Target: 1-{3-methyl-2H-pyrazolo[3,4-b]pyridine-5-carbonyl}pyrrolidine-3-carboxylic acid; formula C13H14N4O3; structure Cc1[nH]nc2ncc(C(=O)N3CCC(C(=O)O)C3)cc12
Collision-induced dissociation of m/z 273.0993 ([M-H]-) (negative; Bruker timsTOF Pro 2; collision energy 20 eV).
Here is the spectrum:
"m/z","RelativeIntensity (%)"
"132.056","33"
"175.062","9"
"229.109","100"
"273.099","45"
Ion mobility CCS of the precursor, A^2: 186.0
